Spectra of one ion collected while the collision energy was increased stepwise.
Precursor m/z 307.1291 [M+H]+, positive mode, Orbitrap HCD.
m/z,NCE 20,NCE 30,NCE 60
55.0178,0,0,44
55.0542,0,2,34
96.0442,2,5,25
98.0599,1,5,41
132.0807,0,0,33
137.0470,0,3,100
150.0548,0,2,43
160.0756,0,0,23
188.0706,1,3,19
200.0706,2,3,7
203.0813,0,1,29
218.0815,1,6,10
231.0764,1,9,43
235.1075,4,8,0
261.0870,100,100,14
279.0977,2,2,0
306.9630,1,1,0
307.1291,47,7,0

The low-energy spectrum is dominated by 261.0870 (C13H13N2O4+), the high-energy spectrum by 137.0470 (C7H7NO2+).
FRAGMENTS: 261.0870 C13H13N2O4+, 231.0764 C12H11N2O3+, 218.0815 C12H12NO3+, 203.0813 C11H11N2O2+, 188.0706 C11H10NO2+, 160.0756 C10H10NO+, 150.0548 C8H8NO2+, 137.0470 C7H7NO2+
FORMULA: C15H18N2O5
SMILES: CCOC(=O)NCC1CC(=O)N(c2ccc3c(c2)OCO3)C1
